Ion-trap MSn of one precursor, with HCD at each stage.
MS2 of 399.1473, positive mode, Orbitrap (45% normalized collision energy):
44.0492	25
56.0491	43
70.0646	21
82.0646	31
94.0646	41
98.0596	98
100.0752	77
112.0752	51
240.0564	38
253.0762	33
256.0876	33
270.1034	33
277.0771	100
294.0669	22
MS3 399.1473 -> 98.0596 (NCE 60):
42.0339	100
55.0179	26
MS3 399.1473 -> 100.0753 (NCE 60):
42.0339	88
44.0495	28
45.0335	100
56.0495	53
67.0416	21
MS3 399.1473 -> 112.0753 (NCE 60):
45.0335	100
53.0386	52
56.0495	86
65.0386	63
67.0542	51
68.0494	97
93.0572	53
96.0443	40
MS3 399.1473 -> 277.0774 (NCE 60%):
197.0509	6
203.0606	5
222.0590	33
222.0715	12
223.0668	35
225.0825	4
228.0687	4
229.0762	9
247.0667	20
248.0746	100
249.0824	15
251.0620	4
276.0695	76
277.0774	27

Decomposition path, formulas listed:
C20H20FN4O4+ -(C15H12FN3O3)-> C5H8NO+
C20H20FN4O4+ -(C15H10FN3O3)-> C5H10NO+
C20H20FN4O4+ -(C14H10FN3O3)-> C6H10NO+
C20H20FN4O4+ -(C3H10N2O3)-> C17H10FN2O+
Adduct	[M+H]+
Formula	C20H19FN4O4
Class	Quinoline carboxylic acids
Name	Finafloxacin
Smiles	N#Cc1c(N2CC3NCCOC3C2)c(F)cc2c(=O)c(C(=O)O)cn(C3CC3)c12
